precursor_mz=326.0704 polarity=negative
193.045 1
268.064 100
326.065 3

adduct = [M-H]-
neutral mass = 327.0777
formula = C14H17NO6S
fragments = 268.064 C12H14NO4S-
groups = carboxylic acid; sulfonamide; benzene ring
smiles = O=C(O)COc1ccc(S(=O)(=O)N2CCC23CCOC3)cc1
instrument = Bruker timsTOF Pro 2
collision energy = 20 eV
ccs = 187.7
